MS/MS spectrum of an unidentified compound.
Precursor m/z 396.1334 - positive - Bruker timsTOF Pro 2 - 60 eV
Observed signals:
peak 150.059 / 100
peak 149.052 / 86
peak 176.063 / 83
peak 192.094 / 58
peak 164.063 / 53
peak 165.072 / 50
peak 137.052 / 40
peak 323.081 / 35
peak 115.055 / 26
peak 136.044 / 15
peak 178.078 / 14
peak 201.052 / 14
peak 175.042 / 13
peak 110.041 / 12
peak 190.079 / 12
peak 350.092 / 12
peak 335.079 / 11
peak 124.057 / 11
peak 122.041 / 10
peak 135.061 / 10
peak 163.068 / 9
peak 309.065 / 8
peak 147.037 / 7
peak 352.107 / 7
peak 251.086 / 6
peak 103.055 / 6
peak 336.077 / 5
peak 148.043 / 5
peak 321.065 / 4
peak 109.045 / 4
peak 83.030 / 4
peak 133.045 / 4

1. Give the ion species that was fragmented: [M+H]+
2. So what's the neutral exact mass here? 395.1257
3. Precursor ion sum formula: C19H18F4N3O2+
4. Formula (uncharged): C19H17F4N3O2
5. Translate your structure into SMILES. Cn1c(N2CCOC(c3cccc(OC(F)(F)F)c3)C2)nc2ccc(F)cc21
